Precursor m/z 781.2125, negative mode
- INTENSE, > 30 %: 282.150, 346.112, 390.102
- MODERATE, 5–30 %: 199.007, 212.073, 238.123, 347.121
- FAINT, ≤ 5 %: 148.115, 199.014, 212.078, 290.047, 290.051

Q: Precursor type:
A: [2M-H]-
Q: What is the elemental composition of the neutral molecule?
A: C19H21NO6S
Q: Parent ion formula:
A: C38H41N2O12S2-
Q: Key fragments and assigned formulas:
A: 390.102 C19H20NO6S-; 346.112 C18H20NO4S-; 199.007 C8H7O4S-
Q: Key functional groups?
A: carboxylic acid, aniline nitrogen, sulfonamide, benzene ring
Q: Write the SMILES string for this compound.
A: c1cc2c(cc1S(=O)(=O)N(CCCC)c1ccccc1C(=O)O)OCCO2
Q: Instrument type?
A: Bruker timsTOF Pro 2
Q: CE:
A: 40 eV
Q: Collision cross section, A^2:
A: 258.7
